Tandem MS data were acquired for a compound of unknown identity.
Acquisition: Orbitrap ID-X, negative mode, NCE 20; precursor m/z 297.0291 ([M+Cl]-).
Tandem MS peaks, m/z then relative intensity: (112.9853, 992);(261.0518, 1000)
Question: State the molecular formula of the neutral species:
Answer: C9H11FN2O6
Question: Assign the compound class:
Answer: Nucleosides, nucleotides, and analogues > Pyrimidine nucleosides
Question: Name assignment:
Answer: 5-Fluorouridine
Question: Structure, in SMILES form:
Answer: O=c1[nH]c(=O)n(C2OC(CO)C(O)C2O)cc1F
